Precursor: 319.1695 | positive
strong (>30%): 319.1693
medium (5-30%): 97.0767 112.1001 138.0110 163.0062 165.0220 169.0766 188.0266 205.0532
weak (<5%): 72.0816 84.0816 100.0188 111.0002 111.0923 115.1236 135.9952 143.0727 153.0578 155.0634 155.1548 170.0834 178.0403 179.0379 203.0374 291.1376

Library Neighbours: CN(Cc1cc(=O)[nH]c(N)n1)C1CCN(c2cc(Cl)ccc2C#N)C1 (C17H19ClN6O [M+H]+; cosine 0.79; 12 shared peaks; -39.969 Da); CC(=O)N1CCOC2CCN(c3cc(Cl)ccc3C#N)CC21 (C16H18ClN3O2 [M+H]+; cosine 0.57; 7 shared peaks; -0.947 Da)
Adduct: [M+H]+
Candidate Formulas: C12H20F2N6O2 (+2.0 ppm), C14H26N2O4S (+2.8 ppm), C17H23ClN4 (+3.5 ppm), C7H21ClF2N10 (+4.7 ppm); 33 CHNOPSFCl formulas within 10 ppm
Formula: C17H23ClN4
Fragments: 205.0532 C11H10ClN2+; 188.0266 C11H7ClN+; 169.0766 C11H9N2+; 165.0220 C8H6ClN2+; 163.0062 C8H4ClN2+; 138.0110 C7H5ClN+; 112.1001 C6H12N2+; 97.0767 C5H9N2+
Smiles: CCN1CCN(C2CCN(c3cc(Cl)ccc3C#N)C2)CC1
Name: 4-chloro-2-[3-(4-ethylpiperazin-1-yl)pyrrolidin-1-yl]benzonitrile
Instrument: Bruker timsTOF Pro 2
Collision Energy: 20/40/60 eV combined
